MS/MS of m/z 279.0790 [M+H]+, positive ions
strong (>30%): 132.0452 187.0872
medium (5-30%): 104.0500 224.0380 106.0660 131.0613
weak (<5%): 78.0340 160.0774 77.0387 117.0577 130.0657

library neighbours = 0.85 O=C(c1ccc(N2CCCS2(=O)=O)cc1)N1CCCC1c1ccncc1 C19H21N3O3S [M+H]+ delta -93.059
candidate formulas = C10H18ClF3OS (-0.6 ppm), C13H14N2O3S (-2.8 ppm), C21H10O (-5.2 ppm), C9H13F2N4O2P (-9.7 ppm); 43 CHNOPSFCl formulas within 10 ppm
formula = C13H14N2O3S
groups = amide; aniline nitrogen; sulfonamide; benzene ring; alkyne
smiles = C#CCNC(=O)c1ccc(N2CCCS2(=O)=O)cc1
instrument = Bruker timsTOF Pro 2
collision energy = 40 eV
ccs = 165.7
